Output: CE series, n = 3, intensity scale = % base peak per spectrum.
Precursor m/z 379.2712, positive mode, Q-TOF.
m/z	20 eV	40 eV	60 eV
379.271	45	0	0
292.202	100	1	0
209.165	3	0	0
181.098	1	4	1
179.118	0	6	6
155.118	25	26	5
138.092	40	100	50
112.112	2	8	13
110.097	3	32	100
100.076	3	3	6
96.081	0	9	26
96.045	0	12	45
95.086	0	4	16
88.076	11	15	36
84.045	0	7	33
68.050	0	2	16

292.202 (C16H26N3O2+) dominates at low energy and 110.097 (C7H12N+) at high energy.
1. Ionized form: [M+H]+
2. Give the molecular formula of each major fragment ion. 292.202 C16H26N3O2+; 155.118 C8H15N2O+; 138.092 C8H12NO+; 112.112 C7H14N+; 110.097 C7H12N+; 96.081 C6H10N+; 96.045 C5H6NO+; 95.086 C7H11+
3. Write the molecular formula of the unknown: C20H34N4O3
4. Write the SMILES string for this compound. CCC1(N2CCOCC2)CCN(C(=O)NC2CC(=O)N(C3CC3C)C2)CC1
